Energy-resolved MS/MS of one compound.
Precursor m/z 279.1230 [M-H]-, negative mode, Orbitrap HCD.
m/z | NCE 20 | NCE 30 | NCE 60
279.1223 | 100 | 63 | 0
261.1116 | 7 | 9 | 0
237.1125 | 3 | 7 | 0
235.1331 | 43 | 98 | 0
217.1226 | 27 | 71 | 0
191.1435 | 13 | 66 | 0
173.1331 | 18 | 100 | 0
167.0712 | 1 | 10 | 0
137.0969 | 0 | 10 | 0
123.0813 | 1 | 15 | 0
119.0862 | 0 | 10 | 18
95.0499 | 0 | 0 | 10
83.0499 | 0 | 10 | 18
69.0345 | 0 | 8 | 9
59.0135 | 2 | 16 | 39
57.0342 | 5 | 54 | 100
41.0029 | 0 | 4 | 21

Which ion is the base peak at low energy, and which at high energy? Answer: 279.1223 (C15H19O5-) and 57.0342 (C3H5O-), respectively.
- Fragment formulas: 235.1331 C14H19O3-, 217.1226 C14H17O2-, 191.1435 C13H19O-, 173.1331 C13H17-, 167.0712 C9H11O3-, 123.0813 C8H11O-, 119.0862 C9H11-, 95.0499 C6H7O-
- Based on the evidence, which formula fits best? C15H20O5
- Class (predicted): Lipids and lipid-like molecules > Prenol lipids > Terpene lactones
- Which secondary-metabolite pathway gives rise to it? Terpenoids / Sesquiterpenoids
- Inferred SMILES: C=C1C(=O)OC2C1CCC(C)C1(CCC(=O)O1)C2(C)O
